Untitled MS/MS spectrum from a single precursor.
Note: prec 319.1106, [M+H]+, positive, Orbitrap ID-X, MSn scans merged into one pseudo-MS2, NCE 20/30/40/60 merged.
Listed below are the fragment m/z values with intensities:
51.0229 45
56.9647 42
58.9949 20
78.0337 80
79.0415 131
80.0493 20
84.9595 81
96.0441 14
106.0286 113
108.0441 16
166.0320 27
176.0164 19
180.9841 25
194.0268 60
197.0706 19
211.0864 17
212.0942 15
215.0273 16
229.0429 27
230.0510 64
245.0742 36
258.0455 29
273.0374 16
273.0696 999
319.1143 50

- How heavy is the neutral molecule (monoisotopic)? 318.1038
- What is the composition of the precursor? C16H19N2O3S+
- Assign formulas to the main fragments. 273.0696 C14H13N2O2S+, 245.0742 C13H13N2OS+, 230.0510 C12H10N2OS+, 194.0268 C9H8NO2S+, 106.0286 C6H4NO+, 79.0415 C5H5N+, 78.0337 C5H4N+
- Assignment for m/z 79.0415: C5H5N+
- Which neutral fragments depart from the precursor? C2H6O (ethanol) to 273.0696
- Which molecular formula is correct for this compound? C16H18N2O3S
- Rings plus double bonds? 9
- Functional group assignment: ester, amide, pyridine, thiophene
- Structure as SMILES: O(CC)C(=O)c1c(NC(=O)c2cccnc2)sc(C)c1CC
- So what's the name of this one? GNF-Pf-1575
